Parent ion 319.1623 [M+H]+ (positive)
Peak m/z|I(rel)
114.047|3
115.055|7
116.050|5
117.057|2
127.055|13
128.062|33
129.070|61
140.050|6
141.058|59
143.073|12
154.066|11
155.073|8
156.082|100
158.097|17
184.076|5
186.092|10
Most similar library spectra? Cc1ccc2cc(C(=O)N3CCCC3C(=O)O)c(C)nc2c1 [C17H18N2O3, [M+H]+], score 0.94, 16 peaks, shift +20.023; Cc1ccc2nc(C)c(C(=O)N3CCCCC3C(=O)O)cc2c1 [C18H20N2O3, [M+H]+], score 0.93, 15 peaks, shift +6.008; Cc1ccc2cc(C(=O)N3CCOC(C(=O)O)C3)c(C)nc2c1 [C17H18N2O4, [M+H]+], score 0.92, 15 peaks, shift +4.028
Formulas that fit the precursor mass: C13H26N4OS2 (+0.7 ppm), C18H20F2N2O (+2.1 ppm), C12H22F4N2O3 (-5.1 ppm); 32 CHNOPSFCl formulas within 10 ppm
Formula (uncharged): C18H20F2N2O
Main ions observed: 158.097 C11H12N+; 141.058 C7H8FNO+; 127.055 C7H8FO+
Compound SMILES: c1c(C)ccc2cc(C(=O)N3CCC(F)(F)C(C)C3)c(C)nc12
MS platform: Bruker timsTOF Pro 2
Collision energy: 60 eV
Collision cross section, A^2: 176.0
